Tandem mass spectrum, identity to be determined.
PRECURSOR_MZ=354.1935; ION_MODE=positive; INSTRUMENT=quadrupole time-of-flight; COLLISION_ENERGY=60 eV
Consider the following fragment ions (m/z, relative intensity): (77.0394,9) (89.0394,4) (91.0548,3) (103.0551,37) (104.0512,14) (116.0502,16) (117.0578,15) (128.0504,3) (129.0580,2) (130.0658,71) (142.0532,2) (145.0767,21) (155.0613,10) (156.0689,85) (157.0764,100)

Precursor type [M+H]+; M(neutral) = 354.1935 - 1.0073 = 353.1862 Da.
Accurate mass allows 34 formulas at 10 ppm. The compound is C19H23N5O2 (+3.0 ppm, 11 rings plus double bonds).
Interpretation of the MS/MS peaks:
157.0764 C10H9N2+, loss of C9H15N3O2
156.0689 C10H8N2+, loss of C9H16N3O2
155.0613 C10H7N2+, loss of C9H17N3O2
145.0767 C9H9N2+, loss of C10H15N3O2
77.0394 C6H5+, loss of C13H19N5O2; phenyl
Interpreted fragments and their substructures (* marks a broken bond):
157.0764 *Cc1nccn1-c1ccccc1
156.0689 *Cc1nccn1-c1ccccc1
155.0613 *Cc1nccn1-c1ccccc1
145.0767 *c1nccn1-c1ccccc1
All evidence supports C19H23N5O2 with the connectivity CCn1cc(OC2COCC2NCc2nccn2-c2ccccc2)cn1.
